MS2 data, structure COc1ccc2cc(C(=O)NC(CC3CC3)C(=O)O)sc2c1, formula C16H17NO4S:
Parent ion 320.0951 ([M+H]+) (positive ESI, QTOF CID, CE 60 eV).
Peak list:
High, 30-100%	119.050 147.998 [C8H4OS+] 163.022 [C9H7OS+]
Mid, 5-30%	91.055 120.003 [C7H4S+] 134.019 [C8H6S+] 191.017 [C10H7O2S+]
Low, 0-5%	89.039 133.011 [C8H5S+] 175.993 [C9H4O2S+]
